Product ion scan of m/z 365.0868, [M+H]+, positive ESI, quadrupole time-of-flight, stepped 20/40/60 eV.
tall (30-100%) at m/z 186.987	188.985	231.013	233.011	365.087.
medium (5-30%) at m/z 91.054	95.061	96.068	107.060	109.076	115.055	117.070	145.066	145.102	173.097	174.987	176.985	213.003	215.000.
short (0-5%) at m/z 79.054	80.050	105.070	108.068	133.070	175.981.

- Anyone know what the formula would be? C17H21BrN2O2
- What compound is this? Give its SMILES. O(CC(O)Cn1nc(C)c(Br)c1C)c1ccc2c(c1)CCC2
